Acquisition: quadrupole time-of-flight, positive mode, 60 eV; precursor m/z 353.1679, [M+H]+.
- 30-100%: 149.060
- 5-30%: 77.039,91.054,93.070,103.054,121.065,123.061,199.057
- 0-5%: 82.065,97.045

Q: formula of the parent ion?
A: C18H23F2N2O3+
Q: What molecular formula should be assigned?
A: C18H22F2N2O3
Q: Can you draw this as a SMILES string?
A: Cc1cc(C(=O)NC2CCC(=O)NC23CCC3)cc(C)c1OC(F)F
